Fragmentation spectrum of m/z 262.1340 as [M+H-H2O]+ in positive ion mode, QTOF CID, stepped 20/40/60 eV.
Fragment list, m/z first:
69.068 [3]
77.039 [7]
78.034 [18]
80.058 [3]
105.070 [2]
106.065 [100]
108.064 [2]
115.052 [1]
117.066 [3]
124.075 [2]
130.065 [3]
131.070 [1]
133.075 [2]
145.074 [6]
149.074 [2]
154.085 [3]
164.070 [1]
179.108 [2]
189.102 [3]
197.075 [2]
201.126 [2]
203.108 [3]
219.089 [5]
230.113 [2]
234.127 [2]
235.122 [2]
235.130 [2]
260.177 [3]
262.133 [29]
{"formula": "C17H17N3O", "smiles": "CC(NC(=O)Cc1c[nH]c2ccccc12)c1ccccn1"}
